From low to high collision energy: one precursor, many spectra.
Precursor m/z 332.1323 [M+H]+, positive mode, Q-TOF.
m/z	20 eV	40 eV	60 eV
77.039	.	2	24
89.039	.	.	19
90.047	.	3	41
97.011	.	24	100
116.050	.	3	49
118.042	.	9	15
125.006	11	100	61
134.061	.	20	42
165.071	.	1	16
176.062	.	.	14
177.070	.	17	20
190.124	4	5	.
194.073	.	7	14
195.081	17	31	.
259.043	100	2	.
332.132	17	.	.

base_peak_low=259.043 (C14H11O3S+); base_peak_high=97.011 (C5H5S+)
Write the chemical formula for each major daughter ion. 259.043 C14H11O3S+; 134.061 C8H8NO+; 125.006 C6H5OS+; 118.042 C8H6O+; 116.050 C8H6N+; 97.011 C5H5S+; 90.047 C7H6+; 89.039 C7H5+. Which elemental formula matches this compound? C18H21NO3S. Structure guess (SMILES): CC(C)CNC(=O)c1ccccc1CS(=O)(=O)c1ccccc1.
